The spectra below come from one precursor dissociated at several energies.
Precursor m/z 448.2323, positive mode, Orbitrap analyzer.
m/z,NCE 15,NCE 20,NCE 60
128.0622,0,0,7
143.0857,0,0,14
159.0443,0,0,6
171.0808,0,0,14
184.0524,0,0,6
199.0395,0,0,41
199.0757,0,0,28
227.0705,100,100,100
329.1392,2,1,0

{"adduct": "[M+NH4]+", "formula": "C24H30O7", "np_class": "Shikimates and Phenylpropanoids / Coumarins / Furocoumarins", "smiles": "CC(C)CC(=O)OC1c2c(ccc3ccc(=O)oc23)OC1C(C)(C)OC(=O)CC(C)C", "name": "Athamantin", "reported_from": "Peucedanum oreoselinum, Oreoselinum nigrum"}
